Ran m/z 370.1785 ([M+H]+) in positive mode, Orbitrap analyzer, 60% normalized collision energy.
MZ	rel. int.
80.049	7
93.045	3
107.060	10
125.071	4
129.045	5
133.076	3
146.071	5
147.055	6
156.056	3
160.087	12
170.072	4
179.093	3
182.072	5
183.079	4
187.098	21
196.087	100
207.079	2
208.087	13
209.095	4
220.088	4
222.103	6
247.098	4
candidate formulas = C11H28N7O3PS (+0.1 ppm), C14H25F2N3O6 (+0.2 ppm), C18H20FN7O (-0.3 ppm), C16H29ClFNO5 (-1.6 ppm), C21H19N7 (+2.8 ppm); 32 CHNOPSFCl formulas within 5 ppm
formula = C21H19N7
precursor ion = C21H20N7+
fragments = 222.103 C14H12N3+; 208.087 C13H10N3+; 196.087 C12H10N3+; 187.098 C10H11N4+; 160.087 C9H10N3+
class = Naphthyridines
smiles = n1c(C2CC2c2nc3c4cccnc4ccn3c2C)nn2c(C)cnc(C)c12
